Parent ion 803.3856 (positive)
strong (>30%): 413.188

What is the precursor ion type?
[2M+Na]+
Deduce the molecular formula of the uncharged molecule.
C21H30N2O3S
Instrument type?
Bruker timsTOF Pro 2
Which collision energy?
stepped 20/40/60 eV
CCS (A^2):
276.6
